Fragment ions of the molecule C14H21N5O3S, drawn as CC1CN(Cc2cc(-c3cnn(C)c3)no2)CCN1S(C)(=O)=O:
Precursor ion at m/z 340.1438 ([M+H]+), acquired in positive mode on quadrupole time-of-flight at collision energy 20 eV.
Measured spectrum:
tall (>30%): m/z 191.085 [C7H15N2O2S+] / 340.144 [C14H22N5O3S+]
medium (5-30%): m/z 162.067 [C8H8N3O+] / 261.159 [C13H19N5O+]
short (<5%): m/z 164.083 [C8H10N3O+] / 217.065 / 262.167 [C13H20N5O+]
Collision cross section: 184.9
